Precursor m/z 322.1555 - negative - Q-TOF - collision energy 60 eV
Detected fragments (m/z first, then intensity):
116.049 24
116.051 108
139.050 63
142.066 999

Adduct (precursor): [M-H]-. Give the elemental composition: C19H21N3O2. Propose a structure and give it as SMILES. Cc1noc(C)c1C(=O)N1CCC(c2c[nH]c3ccccc23)CC1.
